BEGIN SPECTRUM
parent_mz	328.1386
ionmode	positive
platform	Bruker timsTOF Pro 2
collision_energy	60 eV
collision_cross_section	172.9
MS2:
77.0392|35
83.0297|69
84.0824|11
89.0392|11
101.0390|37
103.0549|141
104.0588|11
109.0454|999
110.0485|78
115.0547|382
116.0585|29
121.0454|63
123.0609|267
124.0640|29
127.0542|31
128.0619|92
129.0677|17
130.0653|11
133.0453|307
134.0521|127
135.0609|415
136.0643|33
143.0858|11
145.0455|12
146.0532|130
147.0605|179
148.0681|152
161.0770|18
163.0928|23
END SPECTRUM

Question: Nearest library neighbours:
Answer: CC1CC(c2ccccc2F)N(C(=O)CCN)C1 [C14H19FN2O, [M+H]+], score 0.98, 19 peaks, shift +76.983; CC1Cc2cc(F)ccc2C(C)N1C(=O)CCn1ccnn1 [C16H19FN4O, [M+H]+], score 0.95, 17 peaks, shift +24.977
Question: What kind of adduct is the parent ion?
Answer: [M+H]+
Question: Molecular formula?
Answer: C16H22FNO3S
Question: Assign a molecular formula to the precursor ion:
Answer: C16H23FNO3S+
Question: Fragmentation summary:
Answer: 135.0609 C9H8F+; 133.0453 C9H6F+; 123.0609 C8H8F+; 115.0547 C9H7+; 109.0454 C7H6F+
Question: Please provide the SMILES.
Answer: CCCS(=O)(=O)CC(=O)N1CC(C)CC1c1ccccc1F
